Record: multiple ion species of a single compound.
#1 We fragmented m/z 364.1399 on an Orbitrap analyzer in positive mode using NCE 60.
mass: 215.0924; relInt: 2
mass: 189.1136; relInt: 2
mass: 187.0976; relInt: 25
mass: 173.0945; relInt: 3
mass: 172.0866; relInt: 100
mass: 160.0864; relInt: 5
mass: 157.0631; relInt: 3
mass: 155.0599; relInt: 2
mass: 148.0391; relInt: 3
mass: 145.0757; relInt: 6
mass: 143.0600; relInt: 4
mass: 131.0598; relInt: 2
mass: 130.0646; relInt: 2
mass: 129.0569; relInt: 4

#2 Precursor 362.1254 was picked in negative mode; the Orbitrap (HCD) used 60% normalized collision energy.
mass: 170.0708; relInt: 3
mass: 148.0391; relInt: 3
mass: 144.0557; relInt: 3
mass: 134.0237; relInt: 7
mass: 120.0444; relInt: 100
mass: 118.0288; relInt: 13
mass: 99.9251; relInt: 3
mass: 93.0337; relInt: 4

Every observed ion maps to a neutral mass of 363.1326 from 364.1399 as [M+H]+; 363.1327 from 362.1254 as [M-H]-.
1. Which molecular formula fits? C19H17N5O3
2. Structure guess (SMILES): Cn1nc(-c2cccnc2)cc1CNC(=O)Cn1c(=O)oc2ccccc21
